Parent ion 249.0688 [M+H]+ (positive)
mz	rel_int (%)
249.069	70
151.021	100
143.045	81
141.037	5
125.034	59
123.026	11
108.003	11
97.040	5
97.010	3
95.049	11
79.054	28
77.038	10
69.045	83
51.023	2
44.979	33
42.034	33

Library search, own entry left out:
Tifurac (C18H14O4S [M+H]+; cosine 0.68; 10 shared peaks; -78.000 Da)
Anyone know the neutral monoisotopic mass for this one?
248.0619
Candidate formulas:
C11H14ClFO3 (-0.1 ppm), C10H14FO4P (+0.6 ppm), C12H12N2O2S (-1.7 ppm), C6H11F3N2O5 (-1.9 ppm), C6H15Cl2FN4O (+3.3 ppm); 16 CHNOPSFCl formulas within 5 ppm
Based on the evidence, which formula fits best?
C12H12N2O2S
Peak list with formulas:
151.021 C8H7OS+, 125.034 C5H5N2O2+, 123.026 C7H7S+, 108.003 C6H4S+, 79.054 C6H7+, 77.038 C6H5+, 69.045 C3H5N2+, 44.979 CHS+
Rings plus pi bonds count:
8
Chemical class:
Organooxygen compounds / Carbonyl compounds
Which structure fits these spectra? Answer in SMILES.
O=c1[nH]c(C)c(C(=O)c2ccc(SC)cc2)[nH]1
Identity:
Enoximone
Instrument:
Orbitrap ID-X, MSn scans merged into one pseudo-MS2
Collision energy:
NCE 20/30/40/60 merged
